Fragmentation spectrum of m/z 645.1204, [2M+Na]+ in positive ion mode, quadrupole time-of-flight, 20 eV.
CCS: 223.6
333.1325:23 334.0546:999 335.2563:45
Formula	C14H17NO3S2
Name	N-[(2-ethoxy-4-methylphenyl)methyl]thiophene-3-sulfonamide
Smiles	S(=O)(=O)(NCc1ccc(C)cc1OCC)c1ccsc1
